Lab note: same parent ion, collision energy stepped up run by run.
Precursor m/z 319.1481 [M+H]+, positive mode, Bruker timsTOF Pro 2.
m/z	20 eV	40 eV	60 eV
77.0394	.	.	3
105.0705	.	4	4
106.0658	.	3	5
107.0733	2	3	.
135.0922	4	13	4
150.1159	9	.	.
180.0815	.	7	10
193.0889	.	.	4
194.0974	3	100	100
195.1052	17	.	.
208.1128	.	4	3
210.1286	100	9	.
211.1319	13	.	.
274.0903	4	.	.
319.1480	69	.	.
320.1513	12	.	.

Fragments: 135.0922 C8H11N2+
Formula: C17H22N2O2S
Smiles: Cc1ccc(S(=O)(=O)Nc2ccccc2CN(C)C)c(C)c1
